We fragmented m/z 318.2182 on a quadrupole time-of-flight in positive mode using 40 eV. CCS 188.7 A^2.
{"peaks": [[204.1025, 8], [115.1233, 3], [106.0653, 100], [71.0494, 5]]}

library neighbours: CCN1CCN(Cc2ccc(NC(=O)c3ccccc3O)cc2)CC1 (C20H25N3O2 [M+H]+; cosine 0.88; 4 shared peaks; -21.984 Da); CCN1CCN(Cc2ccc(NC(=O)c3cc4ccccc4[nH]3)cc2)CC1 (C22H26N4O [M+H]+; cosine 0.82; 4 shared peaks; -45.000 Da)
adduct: [M+H]+
candidate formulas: C15H28FN3O3 (-1.7 ppm), C18H27N3O2 (+1.9 ppm), C17H32ClNO2 (-3.9 ppm), C13H28ClN7 (+4.6 ppm), C15H31N3O2S (-8.7 ppm); 12 CHNOPSFCl formulas within 10 ppm
formula: C18H27N3O2
fragments: 204.1025 C12H14NO2+, 115.1233 C6H15N2+, 106.0653 C7H8N+, 71.0494 C4H7O+
groups: amide; tertiary amine; benzene ring; piperazine
smiles: CCN1CCN(Cc2ccc(NC(=O)C3CCCO3)cc2)CC1
